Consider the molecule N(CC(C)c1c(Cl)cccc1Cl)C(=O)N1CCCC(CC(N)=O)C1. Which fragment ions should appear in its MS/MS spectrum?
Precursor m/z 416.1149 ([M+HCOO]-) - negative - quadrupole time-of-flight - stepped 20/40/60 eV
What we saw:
141.1032 : 23 C7H13N2O- | 172.9926 : 100 C8H7Cl2- | 196.1106 : 7 | 330.0977 : 12 | 370.1112 : 72 C17H22Cl2N3O2-
371.1011 : 7
CCS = 188.3
